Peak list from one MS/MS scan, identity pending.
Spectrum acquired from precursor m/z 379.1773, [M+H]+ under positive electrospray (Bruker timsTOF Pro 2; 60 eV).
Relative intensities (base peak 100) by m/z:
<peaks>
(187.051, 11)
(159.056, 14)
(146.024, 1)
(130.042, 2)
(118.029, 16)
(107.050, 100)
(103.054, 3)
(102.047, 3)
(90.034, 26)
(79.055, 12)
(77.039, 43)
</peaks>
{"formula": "C21H22N4O3", "smiles": "Cc1nnc(-c2cccc(C(=O)N3CCN(Cc4cccc(O)c4)CC3)c2)o1"}
